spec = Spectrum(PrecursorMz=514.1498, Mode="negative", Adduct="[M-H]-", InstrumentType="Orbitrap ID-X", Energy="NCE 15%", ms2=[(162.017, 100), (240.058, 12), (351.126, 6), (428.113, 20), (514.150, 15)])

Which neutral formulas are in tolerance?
C21H30Cl2F3N3O4 (+1.0 ppm), C27H25ClF3N3O2 (-3.2 ppm), C21H31FN5O3PS2 (-3.7 ppm), C17H31ClFN7O4S2 (+3.7 ppm), C14H24ClF6N9O3 (-4.7 ppm); 204 CHNOPSFCl formulas within 5 ppm
Which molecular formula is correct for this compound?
C27H25ClF3N3O2
Which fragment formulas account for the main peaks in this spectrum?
351.126 C21H20ClN2O-, 162.017 C6H3F3NO-
SMILES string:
CC(NC(=O)C(C)(C)Oc1ccc(C(F)(F)F)cn1)C(Cc1ccc(Cl)cc1)c1cccc(C#N)c1
